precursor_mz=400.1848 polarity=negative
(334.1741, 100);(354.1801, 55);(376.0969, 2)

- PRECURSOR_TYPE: [M+HCOO]-
- Neutral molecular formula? C18H24F3N3O
- Annotated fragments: 354.1801 C18H23F3N3O-; 334.1741 C18H22F2N3O-
- What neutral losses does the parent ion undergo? CH2O2 (formic acid from the adduct) to 354.1801
- Best-matching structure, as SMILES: O=C(NC1CCN(c2ccccc2)CC1)N1CCCC(C(F)(F)F)C1
- MS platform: Bruker timsTOF Pro 2
- Collision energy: 20 eV
- CCS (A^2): 197.6
